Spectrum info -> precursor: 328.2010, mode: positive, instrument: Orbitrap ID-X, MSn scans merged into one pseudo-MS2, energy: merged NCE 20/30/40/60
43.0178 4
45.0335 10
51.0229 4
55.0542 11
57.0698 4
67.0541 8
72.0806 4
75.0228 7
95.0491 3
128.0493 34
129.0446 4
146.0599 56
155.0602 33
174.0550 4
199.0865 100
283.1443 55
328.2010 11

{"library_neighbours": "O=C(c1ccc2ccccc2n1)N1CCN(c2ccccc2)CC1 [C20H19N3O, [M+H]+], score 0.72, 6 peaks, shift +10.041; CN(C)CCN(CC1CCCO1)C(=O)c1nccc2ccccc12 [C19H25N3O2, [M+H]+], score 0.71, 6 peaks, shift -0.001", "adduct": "[M+H]+", "candidate_formulas": "C14H25F4N3O (+1.1 ppm), C19H25N3O2 (-2.9 ppm), C11H27ClFN7O (-3.8 ppm); 13 CHNOPSFCl formulas within 5 ppm", "formula": "C19H25N3O2", "groups": "amide; tertiary amine; benzene ring; pyridine", "smiles": "CN(C)CCN(C(=O)c1ccc2ccccc2n1)C1CCOCC1", "name": "N-[2-(dimethylamino)ethyl]-N-(oxan-4-yl)quinoline-2-carboxamide"}
